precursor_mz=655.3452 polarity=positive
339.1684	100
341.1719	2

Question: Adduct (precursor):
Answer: [2M+Na]+
Question: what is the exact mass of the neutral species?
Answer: 316.1787
Question: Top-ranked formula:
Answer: C18H24N2O3
Question: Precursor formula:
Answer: C36H48N4NaO6+
Question: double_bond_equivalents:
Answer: 8
Question: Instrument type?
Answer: Bruker timsTOF Pro 2
Question: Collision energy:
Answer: 20 eV
Question: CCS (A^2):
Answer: 260.9
